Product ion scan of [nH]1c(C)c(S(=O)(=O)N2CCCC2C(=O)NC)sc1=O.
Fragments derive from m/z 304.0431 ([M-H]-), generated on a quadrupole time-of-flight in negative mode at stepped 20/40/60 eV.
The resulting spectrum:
99.0555, 43 / 125.0716, 50 / 127.0878, 999 / 191.0497, 177 / 304.0432, 48
Ion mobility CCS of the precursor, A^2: 162.6
